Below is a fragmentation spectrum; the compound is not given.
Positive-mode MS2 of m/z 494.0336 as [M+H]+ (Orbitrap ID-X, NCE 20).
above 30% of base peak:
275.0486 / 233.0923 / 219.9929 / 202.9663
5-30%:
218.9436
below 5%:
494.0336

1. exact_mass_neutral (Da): 493.0266
2. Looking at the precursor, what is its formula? C21H18Cl2N3O5S+
3. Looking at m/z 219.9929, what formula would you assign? C8H8Cl2NO2+
4. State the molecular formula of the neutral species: C21H17Cl2N3O5S
5. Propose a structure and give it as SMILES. Clc1cc(Cl)c(OC)c(C(=O)NC(=S)Nc2cc(NC(=O)c3ccco3)ccc2OC)c1
